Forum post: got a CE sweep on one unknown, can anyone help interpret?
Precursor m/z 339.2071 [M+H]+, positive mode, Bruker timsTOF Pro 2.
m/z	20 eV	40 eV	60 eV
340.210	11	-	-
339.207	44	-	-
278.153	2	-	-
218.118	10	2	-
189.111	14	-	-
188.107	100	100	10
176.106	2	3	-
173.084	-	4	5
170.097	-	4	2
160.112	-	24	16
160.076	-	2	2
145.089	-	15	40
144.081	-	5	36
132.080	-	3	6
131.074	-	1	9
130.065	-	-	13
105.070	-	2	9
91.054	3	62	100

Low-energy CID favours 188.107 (C12H14NO+), whereas high-energy CID favours 91.054 (C7H7+).
fragments	218.118 C13H16NO2+, 188.107 C12H14NO+, 160.112 C11H14N+, 145.089 C10H11N+, 144.081 C10H10N+, 130.065 C9H8N+, 91.054 C7H7+
formula	C21H26N2O2
smiles	Cc1cc(C)cc(NC(=O)CC2CN(Cc3ccccc3)CCO2)c1
name	2-(4-benzylmorpholin-2-yl)-N-(3,5-dimethylphenyl)acetamide
